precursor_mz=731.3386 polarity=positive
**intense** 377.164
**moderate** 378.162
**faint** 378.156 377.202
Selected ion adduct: [2M+Na]+. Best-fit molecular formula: C21H23FN2O2. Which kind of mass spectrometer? Bruker timsTOF Pro 2. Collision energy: 60 eV. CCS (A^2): 276.6.
